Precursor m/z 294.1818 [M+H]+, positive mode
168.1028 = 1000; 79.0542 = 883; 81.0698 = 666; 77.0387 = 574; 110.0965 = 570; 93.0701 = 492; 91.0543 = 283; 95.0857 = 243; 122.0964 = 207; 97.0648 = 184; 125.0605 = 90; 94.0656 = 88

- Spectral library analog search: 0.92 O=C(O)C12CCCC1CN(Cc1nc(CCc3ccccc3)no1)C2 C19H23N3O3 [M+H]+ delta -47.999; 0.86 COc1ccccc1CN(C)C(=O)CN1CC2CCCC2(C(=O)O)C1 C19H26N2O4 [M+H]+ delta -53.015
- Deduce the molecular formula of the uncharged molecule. C15H23N3O3
- Assign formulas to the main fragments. 168.1028 C9H14NO2+; 110.0965 C7H12N+; 81.0698 C6H9+; 79.0542 C6H7+; 77.0387 C6H5+
- Structural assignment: CCCCc1noc(CN2CC3CCCC3(C(=O)O)C2)n1
- Identified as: (3aS,6aR)-2-[(3-butyl-1,2,4-oxadiazol-5-yl)methyl]-octahydrocyclopenta[c]pyrrole-3a-carboxylic acid
- Instrument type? Bruker timsTOF Pro 2
- Energy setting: 60 eV
- Collision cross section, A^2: 173.7
